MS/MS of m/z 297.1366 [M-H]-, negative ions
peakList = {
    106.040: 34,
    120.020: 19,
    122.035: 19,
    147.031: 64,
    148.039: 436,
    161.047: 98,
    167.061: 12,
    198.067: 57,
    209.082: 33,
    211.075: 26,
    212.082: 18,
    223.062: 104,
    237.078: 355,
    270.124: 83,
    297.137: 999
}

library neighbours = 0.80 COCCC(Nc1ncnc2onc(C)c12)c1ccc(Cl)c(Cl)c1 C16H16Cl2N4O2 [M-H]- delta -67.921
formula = C16H18N4O2
fragments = 237.078 C13H9N4O-; 223.062 C12H7N4O-; 161.047 C7H5N4O-
rdbe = 10
groups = alcohol, benzene ring, pyrimidine
smiles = Cc1noc2ncnc(NC(CCCO)c3ccccc3)c12
instrument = Bruker timsTOF Pro 2
collision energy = stepped 20/40/60 eV
ccs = 169.7
